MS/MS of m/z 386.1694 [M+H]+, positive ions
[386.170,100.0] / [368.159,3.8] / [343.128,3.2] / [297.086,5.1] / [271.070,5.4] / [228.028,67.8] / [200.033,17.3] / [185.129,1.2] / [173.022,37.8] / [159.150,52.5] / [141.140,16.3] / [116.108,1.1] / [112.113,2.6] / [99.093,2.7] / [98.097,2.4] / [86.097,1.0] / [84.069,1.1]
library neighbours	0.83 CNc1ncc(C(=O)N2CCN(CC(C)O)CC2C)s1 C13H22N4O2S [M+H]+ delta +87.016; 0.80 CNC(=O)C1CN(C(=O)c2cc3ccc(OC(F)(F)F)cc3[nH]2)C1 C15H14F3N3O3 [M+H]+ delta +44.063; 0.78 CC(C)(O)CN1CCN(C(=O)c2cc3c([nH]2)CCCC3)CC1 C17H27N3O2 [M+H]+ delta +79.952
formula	C18H22F3N3O3
fragments	228.028 C10H5F3NO2+; 200.033 C9H5F3NO+; 159.150 C8H19N2O+
groups	amide, alcohol, tertiary amine, benzene ring, indole, piperazine, trifluoromethyl
smiles	CCC(O)CN1CCN(C(=O)c2cc3ccc(OC(F)(F)F)cc3[nH]2)CC1
instrument	Bruker timsTOF Pro 2
collision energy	20/40/60 eV combined
ccs	198.7
